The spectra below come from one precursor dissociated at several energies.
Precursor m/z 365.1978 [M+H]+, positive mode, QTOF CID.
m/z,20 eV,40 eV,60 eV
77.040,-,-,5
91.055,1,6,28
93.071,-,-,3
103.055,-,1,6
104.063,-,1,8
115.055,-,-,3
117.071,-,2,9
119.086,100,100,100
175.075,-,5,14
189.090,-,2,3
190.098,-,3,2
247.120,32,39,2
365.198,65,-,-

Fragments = 247.120 C12H15N4O2+, 119.086 C9H11+, 91.055 C7H7+
Formula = C21H24N4O2
Smiles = Cc1ccc(CN(C)C(=O)c2cc(C3CC3)nc3c2c(=O)[nH]n3C)c(C)c1
